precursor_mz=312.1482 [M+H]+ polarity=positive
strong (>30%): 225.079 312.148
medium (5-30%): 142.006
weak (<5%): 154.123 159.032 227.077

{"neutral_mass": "311.1401", "candidate_formulas": "C8H22ClN9S (+0.6 ppm), C15H22ClN3O2 (+2.8 ppm), C8H19ClFN9O (+7.8 ppm), C16H17N5O2 (+8.7 ppm), C8H18F5N5O2 (+9.2 ppm); 28 CHNOPSFCl formulas within 10 ppm", "formula": "C15H22ClN3O2", "precursor_ion": "C15H23ClN3O2+", "groups": "amide, alcohol, tertiary amine, pyrrolidine, aryl chloride", "smiles": "C1(N2CCC(O)C2)CCCC1NC(=O)c1cc(Cl)cn1C", "instrument": "Bruker timsTOF Pro 2", "collision_energy": "20 eV", "ccs": "176.1"}
